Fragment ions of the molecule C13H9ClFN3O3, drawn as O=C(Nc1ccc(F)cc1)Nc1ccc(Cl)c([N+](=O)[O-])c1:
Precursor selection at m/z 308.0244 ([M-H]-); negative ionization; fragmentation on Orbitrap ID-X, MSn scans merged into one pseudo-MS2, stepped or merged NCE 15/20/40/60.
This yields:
<mz>45.9932 140.9986 170.9965</mz>
<intensity>999 107 860</intensity>
